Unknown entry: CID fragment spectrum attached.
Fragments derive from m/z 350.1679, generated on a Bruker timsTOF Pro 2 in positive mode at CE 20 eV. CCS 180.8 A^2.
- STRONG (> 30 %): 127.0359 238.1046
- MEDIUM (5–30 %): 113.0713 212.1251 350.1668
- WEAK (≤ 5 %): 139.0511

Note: [M+H]+ assumed; M = 350.1679 - 1.0073 = 349.1606 Da.
Accurate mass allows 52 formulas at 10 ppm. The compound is C18H21F2N3O2 (+1.3 ppm, 9 rings plus double bonds).
How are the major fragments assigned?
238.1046 C13H14F2NO+, loss of C5H8N2O
212.1251 C12H16F2N+, loss of C6H6N2O2
139.0511 C6H7N2O2+, loss of C12H15F2N
127.0359 C7H5F2+, loss of C11H17N3O2
113.0713 C5H9N2O+, loss of C13H13F2NO
Fragmentation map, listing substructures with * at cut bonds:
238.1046 *C(=O)N(Cc1cc(F)ccc1F)C1CCCC1
212.1251 *N(Cc1cc(F)ccc1F)C1CCCC1
139.0511 *C(=O)NCc1cc(C)on1
127.0359 *Cc1cc(F)ccc1F
The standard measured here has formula C18H21F2N3O2 and structure c1c(F)ccc(F)c1CN(C(=O)NCc1cc(C)on1)C1CCCC1.
